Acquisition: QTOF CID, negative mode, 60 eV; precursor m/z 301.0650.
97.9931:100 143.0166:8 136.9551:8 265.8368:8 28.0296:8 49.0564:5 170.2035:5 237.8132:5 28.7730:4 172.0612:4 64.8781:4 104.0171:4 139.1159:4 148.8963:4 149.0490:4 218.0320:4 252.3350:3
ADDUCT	[M-H]-
NEUTRAL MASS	302.0725
FORMULA	C15H14N2O3S
SMILES	O=C(NCc1nc(C(=O)O)cs1)c1ccc2c(c1)CCC2
